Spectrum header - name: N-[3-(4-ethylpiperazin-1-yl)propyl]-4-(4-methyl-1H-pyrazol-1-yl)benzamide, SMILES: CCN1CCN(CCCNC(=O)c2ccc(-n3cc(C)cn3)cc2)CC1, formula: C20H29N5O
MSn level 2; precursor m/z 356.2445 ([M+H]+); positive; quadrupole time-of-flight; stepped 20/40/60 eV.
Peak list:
185.0720 100 C11H9N2O+
356.2451 75 C20H30N5O+
242.1297 42 C14H16N3O+
157.0764 13 C10H9N2+
130.0660 5 C9H8N+
142.0530 4 C9H6N2+
156.0690 2 C10H8N2+
128.0605 2
